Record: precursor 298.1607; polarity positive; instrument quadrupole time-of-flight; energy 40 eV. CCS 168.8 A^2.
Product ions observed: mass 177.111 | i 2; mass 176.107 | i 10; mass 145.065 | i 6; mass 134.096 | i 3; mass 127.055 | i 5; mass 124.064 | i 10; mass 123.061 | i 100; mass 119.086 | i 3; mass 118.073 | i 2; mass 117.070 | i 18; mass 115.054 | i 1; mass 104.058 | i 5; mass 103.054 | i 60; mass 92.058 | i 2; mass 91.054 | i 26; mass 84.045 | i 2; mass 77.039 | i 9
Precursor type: [M+H-NH3]+
Computed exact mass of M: 314.1794
What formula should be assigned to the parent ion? C19H21FNO+
Formula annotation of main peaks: 176.107 C11H14NO+, 145.065 C10H9O+, 127.055 C10H7+, 123.061 C8H8F+, 117.070 C9H9+, 103.054 C8H7+, 91.054 C7H7+, 77.039 C6H5+
Peak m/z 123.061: C8H8F+
What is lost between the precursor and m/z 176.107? C8H7F
Which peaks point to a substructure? 91.054 = benzyl/tropylium, 77.039 = phenyl
Best-fit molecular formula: C19H23FN2O
rdbe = 9
Substructures: amide, primary amine, benzene ring, aryl fluoride
SMILES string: CC(c1ccccc1F)N(C)C(=O)CCC(N)c1ccccc1
Q: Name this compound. 4-amino-N-[1-(2-fluorophenyl)ethyl]-N-methyl-4-phenylbutanamide
